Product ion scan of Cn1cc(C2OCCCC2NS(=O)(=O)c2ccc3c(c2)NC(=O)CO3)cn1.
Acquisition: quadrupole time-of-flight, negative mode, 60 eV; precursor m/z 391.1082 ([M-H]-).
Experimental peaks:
92.0274 ... 19
93.0341 ... 14
106.0287 ... 13
118.0271 ... 12
118.0305 ... 11
119.0380 ... 14
120.0439 ... 88
121.0311 ... 4
135.0311 ... 21
135.0348 ... 9
147.0328 ... 100
183.0039 ... 11
185.0020 ... 27
CCS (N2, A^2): 191.4
